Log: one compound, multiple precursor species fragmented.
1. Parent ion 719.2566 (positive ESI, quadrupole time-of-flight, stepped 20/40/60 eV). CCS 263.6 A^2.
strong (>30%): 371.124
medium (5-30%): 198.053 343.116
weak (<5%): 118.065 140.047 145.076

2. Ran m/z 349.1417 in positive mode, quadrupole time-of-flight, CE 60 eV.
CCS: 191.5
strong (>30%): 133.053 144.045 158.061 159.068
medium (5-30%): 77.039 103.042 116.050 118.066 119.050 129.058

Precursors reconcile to 348.1337 from 719.2566 as [2M+Na]+, 348.1344 from 349.1417 as [M+H]+.
{"formula": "C18H16N6O2", "fragments": "from the [2M+Na]+ precursor, 371.124 C18H16N6NaO2+; 145.076 C9H9N2+", "smiles": "COc1ccc(-c2nc(Cn3nnc(-c4ccc(C)cc4)n3)no2)cc1", "name": "2-{[5-(4-methoxyphenyl)-1,2,4-oxadiazol-3-yl]methyl}-5-(4-methylphenyl)-2H-1,2,3,4-tetrazole"}
